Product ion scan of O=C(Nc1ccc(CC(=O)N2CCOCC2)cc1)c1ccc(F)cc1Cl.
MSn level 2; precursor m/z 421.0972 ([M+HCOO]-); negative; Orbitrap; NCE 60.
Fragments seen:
Intense (over 30%) | 132.0447, 158.0239
Moderate (5 to 30%) | 44.9977, 128.9905
